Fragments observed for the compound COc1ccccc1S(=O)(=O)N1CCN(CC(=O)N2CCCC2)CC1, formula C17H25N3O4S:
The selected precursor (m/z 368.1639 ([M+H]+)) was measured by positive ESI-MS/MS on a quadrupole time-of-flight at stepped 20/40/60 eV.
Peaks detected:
strong (>30%): 97.076 [C5H9N2+] 269.096 [C12H17N2O3S+] 368.165 [C17H26N3O4S+]
medium (5-30%): 77.039 [C6H5+] 99.092 [C5H11N2+] 121.065 171.012 [C7H7O3S+] 271.094
weak (<5%): 68.050 [C4H6N+] 70.066 [C4H8N+] 79.055 [C6H7+] 82.053 [C4H6N2+] 83.060 [C4H7N2+] 91.055 [C7H7+] 123.044
Ion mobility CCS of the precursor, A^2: 190.8
